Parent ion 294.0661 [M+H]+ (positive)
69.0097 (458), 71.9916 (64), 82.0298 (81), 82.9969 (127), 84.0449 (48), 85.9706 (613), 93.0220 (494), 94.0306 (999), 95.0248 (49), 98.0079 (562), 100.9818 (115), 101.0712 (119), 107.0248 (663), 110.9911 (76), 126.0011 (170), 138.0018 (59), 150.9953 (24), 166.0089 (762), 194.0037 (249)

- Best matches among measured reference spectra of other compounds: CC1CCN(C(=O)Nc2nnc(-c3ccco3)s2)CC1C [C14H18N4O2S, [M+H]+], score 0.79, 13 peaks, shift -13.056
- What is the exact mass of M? 293.0583
- Predicted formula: C11H11N5O3S
- Formula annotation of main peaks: 166.0089 C6H4N3OS+, 107.0248 C5H3N2O+, 69.0097 C2HN2O+
- Resolved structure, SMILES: NC(=O)C1(NC(=O)Nc2nnc(-c3ccco3)s2)CC1
- Instrument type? Bruker timsTOF Pro 2
- Which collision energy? 60 eV
